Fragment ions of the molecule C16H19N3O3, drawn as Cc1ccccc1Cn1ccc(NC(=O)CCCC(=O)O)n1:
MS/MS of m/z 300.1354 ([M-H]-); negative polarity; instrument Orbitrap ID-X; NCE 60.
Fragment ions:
41.0027|143 / 59.0132|72 / 69.0339|252 / 71.0132|96 / 81.0325|282 / 82.0404|271 / 108.0196|1000 / 123.0430|36 / 136.0507|285 / 151.0744|65 / 152.0822|116
